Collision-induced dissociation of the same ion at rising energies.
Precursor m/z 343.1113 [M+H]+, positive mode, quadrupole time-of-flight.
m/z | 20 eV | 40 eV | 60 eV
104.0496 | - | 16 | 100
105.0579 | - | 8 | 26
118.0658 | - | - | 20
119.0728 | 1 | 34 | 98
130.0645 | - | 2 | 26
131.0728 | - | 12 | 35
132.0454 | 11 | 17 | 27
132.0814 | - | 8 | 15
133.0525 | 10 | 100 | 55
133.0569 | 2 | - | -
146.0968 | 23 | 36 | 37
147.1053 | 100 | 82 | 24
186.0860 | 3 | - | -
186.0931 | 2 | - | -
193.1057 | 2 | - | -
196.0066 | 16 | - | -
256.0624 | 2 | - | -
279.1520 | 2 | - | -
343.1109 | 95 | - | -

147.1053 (C10H13N+) rules the low-energy spectrum, and 104.0496 (C7H6N+) rules the high-energy one.
{"fragments": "196.0066 C8H6NO3S+, 147.1053 C10H13N+, 146.0968 C10H12N+, 133.0525 C8H7NO+, 132.0814 C9H10N+, 132.0454 C8H6NO+, 131.0728 C9H9N+, 130.0645 C9H8N+", "formula": "C18H18N2O3S", "smiles": "O=C1Cc2cc(S(=O)(=O)Nc3cccc4c3CCCC4)ccc2N1"}
